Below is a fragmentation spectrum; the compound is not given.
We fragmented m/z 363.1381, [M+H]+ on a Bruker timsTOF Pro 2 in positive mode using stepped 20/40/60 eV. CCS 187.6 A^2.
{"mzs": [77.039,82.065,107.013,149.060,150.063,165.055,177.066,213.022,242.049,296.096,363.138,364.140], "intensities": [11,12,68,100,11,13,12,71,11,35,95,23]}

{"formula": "C18H22N2O4S", "groups": "sulfonamide; benzene ring; piperidine", "smiles": "S(=O)(=O)(c1ccc2c(c1)OCCCO2)N1CCC(n2cccc2)CC1"}
